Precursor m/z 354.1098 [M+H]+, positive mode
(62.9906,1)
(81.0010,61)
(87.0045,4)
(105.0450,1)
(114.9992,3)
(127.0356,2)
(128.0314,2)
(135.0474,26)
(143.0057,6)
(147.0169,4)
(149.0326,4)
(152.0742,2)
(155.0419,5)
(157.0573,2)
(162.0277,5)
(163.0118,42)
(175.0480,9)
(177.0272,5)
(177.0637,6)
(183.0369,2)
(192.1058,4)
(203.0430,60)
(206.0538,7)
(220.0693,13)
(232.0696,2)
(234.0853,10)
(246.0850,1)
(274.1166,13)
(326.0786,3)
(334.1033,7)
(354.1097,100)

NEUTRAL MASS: 353.1021
FORMULA: C13H18F3N3O3S
FRAGMENTS: 274.1166 C12H15F3N3O+; 203.0430 C8H6F3N2O+; 163.0118 C5H2F3N2O+; 135.0474 C5H11O2S+; 81.0010 CH5O2S+
GROUPS: amide; sulfone; pyrazole; trifluoromethyl
SMILES: CC(CCS(C)(=O)=O)NC(=O)c1cc(C(F)(F)F)nn1C1CC1
INSTRUMENT: Bruker timsTOF Pro 2
COLLISION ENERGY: stepped 20/40/60 eV
CCS: 174.2
